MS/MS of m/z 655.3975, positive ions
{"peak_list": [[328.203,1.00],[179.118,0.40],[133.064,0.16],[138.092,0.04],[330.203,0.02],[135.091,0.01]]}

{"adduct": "[2M+H]+", "formula": "C19H25N3O2", "fragments": "328.203 C19H26N3O2+, 179.118 C10H15N2O+, 138.092 C8H12NO+, 133.064 C9H9O+", "groups": "amide, alcohol, benzene ring, imidazole", "smiles": "Cc1cccc(C)c1C(=O)NC1CCc2c(nc(C)n2CCO)C1", "instrument": "Bruker timsTOF Pro 2", "collision_energy": "60 eV", "ccs": "254.6"}
